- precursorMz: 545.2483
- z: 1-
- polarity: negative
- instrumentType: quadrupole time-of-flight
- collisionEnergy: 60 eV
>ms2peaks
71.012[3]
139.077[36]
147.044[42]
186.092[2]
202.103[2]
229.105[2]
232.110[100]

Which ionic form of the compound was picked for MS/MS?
[2M-H]-
Formula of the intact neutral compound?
C12H17F2N3O2
What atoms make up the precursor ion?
C24H33F4N6O4-
Proposed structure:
Cc1[nH]nc(C(F)F)c1NC(=O)CC1CCOCC1
